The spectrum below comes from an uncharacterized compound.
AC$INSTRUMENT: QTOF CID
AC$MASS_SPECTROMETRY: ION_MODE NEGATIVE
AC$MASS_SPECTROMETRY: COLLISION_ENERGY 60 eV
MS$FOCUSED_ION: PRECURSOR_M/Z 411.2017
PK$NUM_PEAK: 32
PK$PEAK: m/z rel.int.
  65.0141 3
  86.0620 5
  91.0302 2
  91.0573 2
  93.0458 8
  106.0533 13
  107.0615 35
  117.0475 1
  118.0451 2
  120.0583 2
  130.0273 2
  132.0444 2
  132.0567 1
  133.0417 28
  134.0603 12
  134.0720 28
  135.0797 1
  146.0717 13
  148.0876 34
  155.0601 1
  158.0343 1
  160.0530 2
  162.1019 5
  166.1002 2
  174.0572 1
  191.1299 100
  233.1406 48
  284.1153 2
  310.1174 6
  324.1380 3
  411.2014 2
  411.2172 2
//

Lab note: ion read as [M-H]-, so M = 411.2017 + 1.0073 = 412.2090 Da.
Elemental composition C20H27F3N4O2 (+0.9 ppm, RDBE 8), picked from 90 formulas within 10 ppm.
Fragment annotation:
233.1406 C12H17N4O-, loss of C8H9F3O
191.1299 C10H15N4-, loss of C10H11F3O2
148.0876 C8H10N3-, loss of C12H16F3NO2
134.0720 C7H8N3-, loss of C13H18F3NO2
107.0615 C6H7N2-, loss of C14H19F3N2O2
Substructure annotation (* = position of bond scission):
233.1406 *Nc1cccc(CN2CCN(C(C)=O)CC2)n1
191.1299 *Nc1cccc(CN2CCN(*)CC2)n1
107.0615 *Cc1cccc(N*)n1
With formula C20H27F3N4O2, the structure that explains the spectrum is CC(=O)N1CCN(Cc2cccc(NC(=O)C3CCCC(C(F)(F)F)C3)n2)CC1.
